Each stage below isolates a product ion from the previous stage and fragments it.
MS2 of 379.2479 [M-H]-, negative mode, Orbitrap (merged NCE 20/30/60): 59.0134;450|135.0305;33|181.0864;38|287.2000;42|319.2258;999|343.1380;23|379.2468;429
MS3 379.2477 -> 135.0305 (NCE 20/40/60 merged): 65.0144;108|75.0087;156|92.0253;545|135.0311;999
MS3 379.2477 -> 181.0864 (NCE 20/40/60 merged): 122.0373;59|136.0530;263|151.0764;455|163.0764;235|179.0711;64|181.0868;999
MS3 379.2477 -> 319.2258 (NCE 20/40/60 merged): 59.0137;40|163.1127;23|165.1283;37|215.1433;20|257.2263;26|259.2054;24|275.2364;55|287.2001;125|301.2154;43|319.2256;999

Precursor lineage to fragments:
C22H35O5- -(C12H22O2)-> C10H13O3-
C22H35O5- -(C2H4O2)-> C20H31O3-
FORMULA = C22H36O5
CLASS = Prenol lipids / Diterpenoids
SMILES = CC(=O)OC1C(O)C(C)=C(CCC(C)CC(=O)O)C2(C)CCCC(C)(C)C12
